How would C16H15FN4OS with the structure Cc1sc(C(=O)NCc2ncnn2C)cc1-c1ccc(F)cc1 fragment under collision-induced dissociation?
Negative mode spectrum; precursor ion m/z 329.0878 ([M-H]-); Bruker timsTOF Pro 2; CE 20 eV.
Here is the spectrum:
intense: 191.0337 [C11H8FS-] 329.0882 [C16H14FN4OS-]
moderate: 109.0518 [C4H5N4-] 137.0470 [C5H5N4O-]
faint: 82.0416 [C3H4N3-]
Collision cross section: 182.9
